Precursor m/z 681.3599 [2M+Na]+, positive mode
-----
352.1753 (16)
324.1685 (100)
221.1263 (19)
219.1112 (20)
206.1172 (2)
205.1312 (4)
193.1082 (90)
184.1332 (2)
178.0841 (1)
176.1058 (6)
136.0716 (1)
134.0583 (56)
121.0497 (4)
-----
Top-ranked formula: C17H23N5O2. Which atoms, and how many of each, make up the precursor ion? C34H46N10NaO4+. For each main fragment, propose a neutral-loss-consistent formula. 352.1753 C17H23N5NaO2+, 134.0583 C6H9NNaO+. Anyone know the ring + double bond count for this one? 9. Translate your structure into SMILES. CC(C)(O)C1CN(C(=O)CCCn2nnc(-c3ccccc3)n2)C1. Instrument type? Bruker timsTOF Pro 2. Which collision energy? 60 eV. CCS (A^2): 258.0.
